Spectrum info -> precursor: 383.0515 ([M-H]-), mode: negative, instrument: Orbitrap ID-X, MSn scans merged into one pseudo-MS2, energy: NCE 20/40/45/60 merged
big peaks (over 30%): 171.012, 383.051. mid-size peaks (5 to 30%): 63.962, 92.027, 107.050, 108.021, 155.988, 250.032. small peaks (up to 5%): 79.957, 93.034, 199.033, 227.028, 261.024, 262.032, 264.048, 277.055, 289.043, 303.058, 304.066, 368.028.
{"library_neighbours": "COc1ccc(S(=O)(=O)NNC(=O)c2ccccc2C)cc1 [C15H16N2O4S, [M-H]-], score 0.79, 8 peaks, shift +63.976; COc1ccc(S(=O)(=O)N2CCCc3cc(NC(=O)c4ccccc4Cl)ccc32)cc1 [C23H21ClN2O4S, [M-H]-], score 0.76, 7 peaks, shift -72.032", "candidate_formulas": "C13H12F4N2O7 (+1.9 ppm), C12H17ClF4O7 (-2.9 ppm), C19H16N2O3S2 (-3.8 ppm); 103 CHNOPSFCl formulas within 5 ppm", "formula": "C19H16N2O3S2", "smiles": "COc1ccc(S(=O)(=O)Nc2cc(-c3csc(C#N)c3)ccc2C)cc1"}
